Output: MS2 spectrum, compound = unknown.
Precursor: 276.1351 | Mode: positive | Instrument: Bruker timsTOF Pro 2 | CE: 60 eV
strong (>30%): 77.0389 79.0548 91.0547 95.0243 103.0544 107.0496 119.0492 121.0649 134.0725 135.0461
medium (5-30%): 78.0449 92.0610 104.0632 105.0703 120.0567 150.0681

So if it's [M+H]+, the molecule itself is 276.1351 - 1.0073 = 275.1278 Da.
Formula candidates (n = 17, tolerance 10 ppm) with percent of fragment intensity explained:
C14H17N3O3 +3.0 ppm, 95%
C12H19F2N3S +3.8 ppm, 80%
C12H14FN7 -6.0 ppm, 90%
C8H18N7O2P +6.8 ppm, 95%
Equal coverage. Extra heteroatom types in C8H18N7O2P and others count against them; C14H17N3O3 stands (+3.0 ppm, RDBE 8).
Peak-by-peak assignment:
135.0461 C8H7O2+, loss of C6H11N3O
121.0649 C8H9O+, loss of C6H9N3O2; methoxybenzyl
119.0492 C8H7O+, loss of C6H11N3O2
107.0496 C7H7O+, loss of C7H11N3O2; hydroxybenzyl
103.0544 C8H7+, loss of C6H11N3O3
95.0243 C4H3N2O+, loss of C10H15NO2
91.0547 C7H7+, loss of C7H11N3O3; benzyl/tropylium
79.0548 C6H7+, loss of C8H11N3O3
77.0389 C6H5+, loss of C8H13N3O3; phenyl
Fragment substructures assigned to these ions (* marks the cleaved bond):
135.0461 *c1ccc(OC)c(OC)c1
95.0243 *C(=O)c1cc[nH]n1
Annotation: COc1ccc(CCNC(=O)c2cc[nH]n2)cc1OC, C14H17N3O3
Other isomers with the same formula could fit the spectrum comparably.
